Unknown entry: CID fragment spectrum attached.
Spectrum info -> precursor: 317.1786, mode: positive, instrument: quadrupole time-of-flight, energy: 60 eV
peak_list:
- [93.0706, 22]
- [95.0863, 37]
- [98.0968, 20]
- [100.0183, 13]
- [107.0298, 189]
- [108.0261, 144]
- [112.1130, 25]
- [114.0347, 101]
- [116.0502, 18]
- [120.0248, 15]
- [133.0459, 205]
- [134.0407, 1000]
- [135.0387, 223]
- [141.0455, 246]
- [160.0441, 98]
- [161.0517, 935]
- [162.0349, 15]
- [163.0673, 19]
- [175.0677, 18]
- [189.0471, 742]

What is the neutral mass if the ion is [M+H]+? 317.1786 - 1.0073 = 316.1713 Da.
Within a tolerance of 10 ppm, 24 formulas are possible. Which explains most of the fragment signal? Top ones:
C19H25ClN2 +2.2 ppm, 30%
C17H21FN4O +4.4 ppm, 91%
C20H20N4 +8.0 ppm, 30%
C10H18F2N10 +9.3 ppm, 41%
Fragment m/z 189.0471 (C10H6FN2O+) is derivable from C17H21FN4O only; C10H18F2N10 lacks the atoms for it.
Most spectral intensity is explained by C17H21FN4O; it sits at +4.4 ppm with RDBE 9.
Given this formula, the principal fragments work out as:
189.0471 C10H6FN2O+, loss of C7H16N2
161.0517 C9H6FN2+, loss of C8H16N2O
160.0441 C9H5FN2+, loss of C8H17N2O
134.0407 C8H5FN+, loss of C9H17N3O
108.0261 C6H3FN+, loss of C11H19N3O
107.0298 C7H4F+, loss of C10H18N4O
95.0863 C7H11+, loss of C10H11FN4O
The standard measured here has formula C17H21FN4O and structure CC1CCCN(C(=O)c2ccc(-n3cccn3)c(F)c2)C1CN.
